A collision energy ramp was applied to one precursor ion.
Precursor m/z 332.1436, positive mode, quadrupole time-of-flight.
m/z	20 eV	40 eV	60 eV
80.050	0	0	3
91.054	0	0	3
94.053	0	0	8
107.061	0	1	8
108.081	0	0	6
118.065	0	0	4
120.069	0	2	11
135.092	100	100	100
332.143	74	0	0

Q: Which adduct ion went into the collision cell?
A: [M+H]+
Q: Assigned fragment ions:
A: 135.092 C8H11N2+; 120.069 C7H8N2+
Q: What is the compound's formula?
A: C17H21N3O2S
Q: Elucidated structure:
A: c12ccc(S(=O)(=O)NCc3cn4c(n3)CCCC4)cc1CCC2
Q: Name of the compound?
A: N-({5H,6H,7H,8H-imidazo[1,2-a]pyridin-2-yl}methyl)-2,3-dihydro-1H-indene-5-sulfonamide
